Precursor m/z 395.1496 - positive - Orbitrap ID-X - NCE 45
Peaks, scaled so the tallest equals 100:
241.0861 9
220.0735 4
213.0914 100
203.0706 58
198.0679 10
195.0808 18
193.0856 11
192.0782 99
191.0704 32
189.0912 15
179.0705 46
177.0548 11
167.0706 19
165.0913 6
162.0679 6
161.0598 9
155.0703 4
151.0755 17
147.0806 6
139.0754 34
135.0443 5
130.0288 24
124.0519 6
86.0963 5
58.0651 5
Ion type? [M+H]+. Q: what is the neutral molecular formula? C23H22O6. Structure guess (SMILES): COc1cc2c(cc1OC)C1C(=O)c3ccc4c(c3OC1CO2)C=CC(C)(C)O4. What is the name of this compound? Deguelin.
